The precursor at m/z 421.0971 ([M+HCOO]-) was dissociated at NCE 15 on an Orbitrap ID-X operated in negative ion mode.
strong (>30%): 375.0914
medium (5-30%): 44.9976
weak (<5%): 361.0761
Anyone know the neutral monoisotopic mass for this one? 376.0990
Q: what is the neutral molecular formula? C19H18ClFN2O3
Can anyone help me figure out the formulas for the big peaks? 375.0914 C19H17ClFN2O3-
Name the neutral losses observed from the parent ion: CH2O2 (formic acid from the adduct) to 375.0914
SMILES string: COc1ccc(Cl)cc1C(=O)NCC1CC(=O)N(c2ccc(F)cc2)C1
